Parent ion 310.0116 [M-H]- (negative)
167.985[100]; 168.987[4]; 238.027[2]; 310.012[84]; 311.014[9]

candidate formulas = C9H8F3N3O4S (+0.4 ppm), C7H10F4NO6P (+2.2 ppm), C14H5N3O6 (+3.3 ppm), C9H14ClN3O3S2 (+7.6 ppm), C13H8F2NO4P (+9.6 ppm); 79 CHNOPSFCl formulas within 10 ppm
formula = C9H8F3N3O4S
fragments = 167.985 C3HF3N3S-
smiles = O=C(O)C1CCC(C(=O)Nc2nnc(C(F)(F)F)s2)O1
instrument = Bruker timsTOF Pro 2
collision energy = 20 eV
ccs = 165.6
